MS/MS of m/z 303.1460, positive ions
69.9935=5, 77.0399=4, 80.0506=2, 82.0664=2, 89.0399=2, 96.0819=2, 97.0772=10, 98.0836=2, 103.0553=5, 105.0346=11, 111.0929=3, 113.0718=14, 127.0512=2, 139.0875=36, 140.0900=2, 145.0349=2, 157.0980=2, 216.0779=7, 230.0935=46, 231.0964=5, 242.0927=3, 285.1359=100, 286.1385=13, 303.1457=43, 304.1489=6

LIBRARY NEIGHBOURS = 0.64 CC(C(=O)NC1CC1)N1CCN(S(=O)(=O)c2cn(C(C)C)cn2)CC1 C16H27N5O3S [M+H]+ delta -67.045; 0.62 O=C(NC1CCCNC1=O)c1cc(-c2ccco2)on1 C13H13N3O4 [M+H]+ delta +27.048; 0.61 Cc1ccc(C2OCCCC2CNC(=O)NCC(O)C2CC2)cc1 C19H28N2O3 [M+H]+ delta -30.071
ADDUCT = [M+H]+
FORMULA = C15H18N4O3
FRAGMENTS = 285.1359 C15H17N4O2+, 230.0935 C12H12N3O2+, 139.0875 C7H11N2O+
GROUPS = amide, alcohol, tertiary amine, benzene ring, piperazine
SMILES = N1(C(=O)c2nnc(-c3ccccc3)o2)CCN(C)C(CO)C1
NAME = [1-methyl-4-(5-phenyl-1,3,4-oxadiazole-2-carbonyl)piperazin-2-yl]methanol
INSTRUMENT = Bruker timsTOF Pro 2
COLLISION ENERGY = 20/40/60 eV combined
CCS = 178.1
